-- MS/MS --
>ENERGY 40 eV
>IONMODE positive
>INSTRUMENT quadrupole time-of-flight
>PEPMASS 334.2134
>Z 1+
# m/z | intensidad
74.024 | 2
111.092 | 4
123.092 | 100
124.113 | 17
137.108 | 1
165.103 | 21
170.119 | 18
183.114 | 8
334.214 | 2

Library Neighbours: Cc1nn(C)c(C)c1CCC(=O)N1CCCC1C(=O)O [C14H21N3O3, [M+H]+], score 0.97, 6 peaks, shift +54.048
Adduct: [M+H]+
Formula: C18H27N3O3
Precursor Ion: C18H28N3O3+
Smiles: Cc1nn(C)c(C)c1CCC(=O)N1C(C(=O)O)CC2CCCCC21
